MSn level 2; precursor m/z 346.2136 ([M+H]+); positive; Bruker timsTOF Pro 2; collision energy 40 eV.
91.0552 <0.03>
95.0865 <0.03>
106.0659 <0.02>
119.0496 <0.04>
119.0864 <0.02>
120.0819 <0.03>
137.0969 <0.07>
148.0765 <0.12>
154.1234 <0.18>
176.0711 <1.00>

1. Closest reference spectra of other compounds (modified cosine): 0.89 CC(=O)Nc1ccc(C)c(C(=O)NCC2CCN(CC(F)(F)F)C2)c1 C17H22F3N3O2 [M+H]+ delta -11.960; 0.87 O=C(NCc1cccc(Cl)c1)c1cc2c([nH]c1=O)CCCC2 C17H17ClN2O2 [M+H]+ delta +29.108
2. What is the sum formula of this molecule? C19H27N3O3
3. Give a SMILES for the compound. CC(NC(=O)CC1(CN)CCCCC1)c1ccc2c(c1)NC(=O)CO2
